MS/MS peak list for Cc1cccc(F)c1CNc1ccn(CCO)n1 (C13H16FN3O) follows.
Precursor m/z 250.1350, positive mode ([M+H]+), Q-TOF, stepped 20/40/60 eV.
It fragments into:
# > 30 %
123.0610 [C8H8F+]; 140.0824 [C6H10N3O+]; 250.1355 [C13H17FN3O+]
# 5–30 %
77.0390 [C6H5+]; 96.0561 [C4H6N3+]; 103.0546 [C8H7+]
# ≤ 5 %
97.0452 [C6H6F+]; 101.0393; 102.0462; 122.0717 [C6H8N3+]
